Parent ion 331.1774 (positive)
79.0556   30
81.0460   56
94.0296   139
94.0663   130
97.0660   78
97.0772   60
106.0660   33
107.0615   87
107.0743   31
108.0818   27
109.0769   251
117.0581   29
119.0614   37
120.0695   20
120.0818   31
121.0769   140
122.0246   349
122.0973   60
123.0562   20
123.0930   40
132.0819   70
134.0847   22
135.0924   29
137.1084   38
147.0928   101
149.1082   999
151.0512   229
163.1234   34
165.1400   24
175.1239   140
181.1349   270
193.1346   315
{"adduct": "[M+H]+", "candidate_formulas": "C17H22N4O3 (+2.8 ppm), C15H24F2N4S (+3.5 ppm), C9H27ClN8OS (-4.8 ppm), C12H28FN2O5P (-5.6 ppm); 37 CHNOPSFCl formulas within 10 ppm", "formula": "C17H22N4O3", "precursor_ion": "C17H23N4O3+", "smiles": "CCn1cc(C2OCCCC2CNC(=O)c2ncccc2O)cn1", "name": "N-{[(2R,3S)-2-(1-ethyl-1H-pyrazol-4-yl)oxan-3-yl]methyl}-3-hydroxypyridine-2-carboxamide", "instrument": "Bruker timsTOF Pro 2", "collision_energy": "40 eV", "ccs": "179.7"}
